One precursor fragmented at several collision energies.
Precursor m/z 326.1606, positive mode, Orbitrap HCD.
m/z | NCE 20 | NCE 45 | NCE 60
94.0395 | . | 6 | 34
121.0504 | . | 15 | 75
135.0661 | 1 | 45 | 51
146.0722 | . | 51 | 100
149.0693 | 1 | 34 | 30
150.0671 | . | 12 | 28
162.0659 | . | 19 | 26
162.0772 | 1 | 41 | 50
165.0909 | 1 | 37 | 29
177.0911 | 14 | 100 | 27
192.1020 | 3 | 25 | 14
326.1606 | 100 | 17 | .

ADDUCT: [M+H]+
FORMULA: C17H19N5O2
SMILES: COc1cc2c(cc1OC)CN(c1nccn3c(C)nnc13)CC2
